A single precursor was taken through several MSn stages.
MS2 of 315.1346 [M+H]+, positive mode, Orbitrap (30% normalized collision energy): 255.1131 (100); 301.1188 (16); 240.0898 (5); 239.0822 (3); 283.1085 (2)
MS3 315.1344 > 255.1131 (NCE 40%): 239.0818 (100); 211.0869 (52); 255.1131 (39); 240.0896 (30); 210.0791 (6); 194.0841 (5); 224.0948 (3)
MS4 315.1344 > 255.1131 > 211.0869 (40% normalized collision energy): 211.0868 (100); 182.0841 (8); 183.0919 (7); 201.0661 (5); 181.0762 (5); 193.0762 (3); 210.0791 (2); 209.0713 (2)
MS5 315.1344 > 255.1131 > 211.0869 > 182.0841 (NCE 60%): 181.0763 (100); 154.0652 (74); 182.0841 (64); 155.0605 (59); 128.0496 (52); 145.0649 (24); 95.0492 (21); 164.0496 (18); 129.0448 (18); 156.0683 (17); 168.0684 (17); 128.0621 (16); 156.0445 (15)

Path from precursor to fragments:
C17H19N2O4+ -(C2H4O2)-> C15H15N2O2+ -(C2H4O)-> C13H11N2O+ -(CHO)-> C12H10N2+
formula: C17H18N2O4
smiles: CCc1c(C(=O)OC)ncc2[nH]c3cc(OC)c(OC)cc3c12
name: DMCM
